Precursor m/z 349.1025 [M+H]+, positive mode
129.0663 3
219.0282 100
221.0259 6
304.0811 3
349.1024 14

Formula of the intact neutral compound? C17H17FN2O3S. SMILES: Cc1sc(C(=O)N2CCOC(C(N)=O)C2)cc1-c1ccc(F)cc1. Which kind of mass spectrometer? Bruker timsTOF Pro 2. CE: 20 eV. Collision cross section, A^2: 182.9.
